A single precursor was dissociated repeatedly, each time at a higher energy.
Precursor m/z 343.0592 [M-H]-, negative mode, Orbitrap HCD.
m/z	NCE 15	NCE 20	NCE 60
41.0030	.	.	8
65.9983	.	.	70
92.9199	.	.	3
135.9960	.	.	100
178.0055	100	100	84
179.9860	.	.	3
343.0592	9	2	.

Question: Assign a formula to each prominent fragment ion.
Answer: 65.9983 C3NO-
Question: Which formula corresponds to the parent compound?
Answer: C16H13ClN4O3
Question: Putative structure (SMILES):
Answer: Cn1nc(C(=O)NCc2cc(-c3ccc(Cl)cc3)on2)ccc1=O
